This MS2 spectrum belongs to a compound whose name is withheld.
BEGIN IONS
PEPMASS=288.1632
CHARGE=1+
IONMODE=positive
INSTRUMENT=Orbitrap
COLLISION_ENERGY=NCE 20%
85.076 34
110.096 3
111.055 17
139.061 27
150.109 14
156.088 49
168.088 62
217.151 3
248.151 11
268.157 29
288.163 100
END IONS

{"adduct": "[M+H]+", "fragments": "268.157 C12H19FN5O+; 168.088 C6H10N5O+; 156.088 C5H10N5O+; 139.061 C5H7N4O+; 85.076 C4H9N2+", "neutral_losses": "FH (hydrogen fluoride) to 268.157", "formula": "C12H19F2N5O", "rdbe": "5", "smiles": "Cc1c(NC(=O)NCC2CCCCC2(F)F)nnn1C", "name": "1-[(2,2-difluorocyclohexyl)methyl]-3-(1,5-dimethyl-1H-1,2,3-triazol-4-yl)urea"}
